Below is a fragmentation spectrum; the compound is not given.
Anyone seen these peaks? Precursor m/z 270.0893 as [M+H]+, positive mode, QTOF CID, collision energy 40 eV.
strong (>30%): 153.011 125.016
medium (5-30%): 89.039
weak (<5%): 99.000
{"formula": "C13H16ClNO3", "smiles": "Cc1c(Cl)cccc1C(=O)NC(C(=O)O)C(C)C"}
